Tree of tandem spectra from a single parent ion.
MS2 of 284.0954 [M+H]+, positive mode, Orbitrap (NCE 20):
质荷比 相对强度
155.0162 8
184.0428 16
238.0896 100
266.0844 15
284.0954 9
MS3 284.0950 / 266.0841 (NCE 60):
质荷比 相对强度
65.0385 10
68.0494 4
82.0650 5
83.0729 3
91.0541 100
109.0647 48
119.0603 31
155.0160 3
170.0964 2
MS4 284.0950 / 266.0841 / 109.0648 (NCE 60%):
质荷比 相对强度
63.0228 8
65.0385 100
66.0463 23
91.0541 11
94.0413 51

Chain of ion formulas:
C13H18NO4S+, minus H2O gives C13H16NO3S+
FORMULA	C13H17NO4S
SMILES	Cc1ccc(S(=O)(=O)N2CCCC(C(=O)O)C2)cc1
